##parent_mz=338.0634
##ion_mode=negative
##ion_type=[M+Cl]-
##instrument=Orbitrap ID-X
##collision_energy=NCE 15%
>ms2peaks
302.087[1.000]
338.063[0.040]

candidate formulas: C13H18FNO4S (-0.2 ppm), C10H23Cl2N3OS (+0.4 ppm), C9H17N7OS2 (+1.3 ppm), C12H16F2N3O2P (-2.7 ppm), C16H17NO3S (+3.6 ppm); 22 CHNOPSFCl formulas within 5 ppm
formula: C13H18FNO4S
fragments: 302.087 C13H17FNO4S-
smiles: O=S(=O)(Cc1cccc(F)c1)NCC1(O)CCOCC1
